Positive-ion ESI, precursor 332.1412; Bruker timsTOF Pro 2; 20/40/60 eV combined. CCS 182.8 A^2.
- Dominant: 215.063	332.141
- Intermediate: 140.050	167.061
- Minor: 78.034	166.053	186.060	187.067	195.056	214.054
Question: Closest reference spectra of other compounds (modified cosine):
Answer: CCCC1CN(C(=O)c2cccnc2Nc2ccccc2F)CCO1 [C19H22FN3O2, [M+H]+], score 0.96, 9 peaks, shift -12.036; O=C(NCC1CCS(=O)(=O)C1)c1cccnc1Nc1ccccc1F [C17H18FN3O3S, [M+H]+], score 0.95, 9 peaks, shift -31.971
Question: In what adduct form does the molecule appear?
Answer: [M+H]+
Question: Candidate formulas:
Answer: C17H18FN3O3 (+2.1 ppm), C12H18F5N3O2 (+6.1 ppm), C11H27Cl2N5S (-7.5 ppm), C11H23ClFN3O5 (+8.7 ppm); 54 CHNOPSFCl formulas within 10 ppm
Question: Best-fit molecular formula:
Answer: C17H18FN3O3
Question: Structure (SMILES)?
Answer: O=C(NCC1COCCO1)c1cccnc1Nc1ccccc1F
